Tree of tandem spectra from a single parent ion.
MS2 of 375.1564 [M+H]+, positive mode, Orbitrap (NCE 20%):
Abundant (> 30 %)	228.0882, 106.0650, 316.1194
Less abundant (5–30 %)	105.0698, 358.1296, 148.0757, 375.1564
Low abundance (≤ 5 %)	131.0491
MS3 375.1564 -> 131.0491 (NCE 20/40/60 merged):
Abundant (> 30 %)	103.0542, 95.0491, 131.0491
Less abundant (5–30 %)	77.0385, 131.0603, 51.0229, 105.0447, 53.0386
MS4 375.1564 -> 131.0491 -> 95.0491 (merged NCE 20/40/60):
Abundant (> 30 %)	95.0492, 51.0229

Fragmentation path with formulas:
C20H19N6O2+ -(C11H12N6O)-> C9H7O+ -(C3)-> C6H7O+
{"formula": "C20H18N6O2", "smiles": "NC(=O)CC(Nc1nc2c(cnn2-c2ccccc2)c(=O)[nH]1)c1ccccc1"}
